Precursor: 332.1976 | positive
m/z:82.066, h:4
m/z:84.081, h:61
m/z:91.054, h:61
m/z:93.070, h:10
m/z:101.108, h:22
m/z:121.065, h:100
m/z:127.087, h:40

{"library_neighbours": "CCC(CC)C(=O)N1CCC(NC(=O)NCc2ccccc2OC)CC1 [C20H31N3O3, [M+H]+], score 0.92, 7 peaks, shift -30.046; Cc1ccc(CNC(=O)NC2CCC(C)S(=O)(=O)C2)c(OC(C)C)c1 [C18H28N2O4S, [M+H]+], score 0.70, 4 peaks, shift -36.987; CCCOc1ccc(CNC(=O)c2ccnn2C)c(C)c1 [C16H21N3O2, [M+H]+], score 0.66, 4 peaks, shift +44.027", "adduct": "[M+H]+", "formula": "C18H25N3O3", "fragments": "121.065 C8H9O+, 91.054 C7H7+, 84.081 C5H10N+", "diagnostic_ions": "91.054 = benzyl/tropylium, 84.081 = tetrahydropyridinium (piperidine type)", "smiles": "C=CCNC(=O)NC1CCN(C(=O)Cc2ccccc2OC)CC1", "name": "1-{1-[2-(2-methoxyphenyl)acetyl]piperidin-4-yl}-3-(prop-2-en-1-yl)urea", "instrument": "Bruker timsTOF Pro 2", "collision_energy": "40 eV", "ccs": "181.4"}
